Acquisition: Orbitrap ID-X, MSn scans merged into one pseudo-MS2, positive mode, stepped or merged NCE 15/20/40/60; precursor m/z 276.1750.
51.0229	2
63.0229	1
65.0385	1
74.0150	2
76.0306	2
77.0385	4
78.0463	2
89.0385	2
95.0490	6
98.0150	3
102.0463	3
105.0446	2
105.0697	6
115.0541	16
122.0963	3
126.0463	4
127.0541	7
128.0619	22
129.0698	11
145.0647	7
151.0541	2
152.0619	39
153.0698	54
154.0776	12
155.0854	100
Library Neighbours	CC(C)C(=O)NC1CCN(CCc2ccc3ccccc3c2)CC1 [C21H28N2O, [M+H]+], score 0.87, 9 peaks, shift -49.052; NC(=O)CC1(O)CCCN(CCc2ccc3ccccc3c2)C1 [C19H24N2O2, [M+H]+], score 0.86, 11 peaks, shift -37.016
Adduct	[M+H]+
Neutral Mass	275.1674
Candidate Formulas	C20H21N (+1.2 ppm), C7H20F3N7O (-1.5 ppm), C17H22FNO (-3.0 ppm), C12H25N3O2S (+3.5 ppm); 6 CHNOPSFCl formulas within 5 ppm
Formula	C20H21N
Fragments	155.0854 C12H11+, 153.0698 C12H9+, 152.0619 C12H8+
Diagnostic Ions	77.0385 = phenyl
Smiles	c1ccc(C(C)NC(C)c2ccccc2)c2ccccc12
